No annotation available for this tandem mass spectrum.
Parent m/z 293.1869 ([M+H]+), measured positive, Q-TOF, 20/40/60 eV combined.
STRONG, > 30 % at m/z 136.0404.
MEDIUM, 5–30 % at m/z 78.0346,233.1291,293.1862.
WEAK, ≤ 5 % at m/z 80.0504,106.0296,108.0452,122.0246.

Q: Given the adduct [M+H]+, what is the neutral mass? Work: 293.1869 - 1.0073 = 292.1796 Da.
Of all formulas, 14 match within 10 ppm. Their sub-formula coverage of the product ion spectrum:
C16H24N2O3 +3.2 ppm, 84%
C14H21FN6 -5.3 ppm, 11%
C11H25ClN6O +6.1 ppm, 16%
C10H25N6O2P +6.7 ppm, 19%
C9H21FN8O2 +8.5 ppm, 19%
Final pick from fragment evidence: C16H24N2O3, at +3.2 ppm, RDBE 6.
Fragment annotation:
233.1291 C13H17N2O2+, loss of C3H8O
136.0404 C7H6NO2+, loss of C9H19NO
108.0452 C6H6NO+, loss of C10H19NO2
80.0504 C5H6N+, loss of C11H19NO3
78.0346 C5H4N+, loss of C11H21NO3
Formula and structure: C16H24N2O3; CCCOC1CCCN(C(=O)c2cccnc2OC)CC1
